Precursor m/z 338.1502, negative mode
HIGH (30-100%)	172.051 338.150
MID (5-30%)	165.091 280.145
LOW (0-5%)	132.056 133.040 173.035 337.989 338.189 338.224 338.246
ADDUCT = [M-H]-
FORMULA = C19H21N3O3
SMILES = c1(NC(=O)COc2cccc(OCCCC)c2)nc2ccccc2[nH]1
INSTRUMENT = Orbitrap ID-X
COLLISION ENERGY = NCE 20%
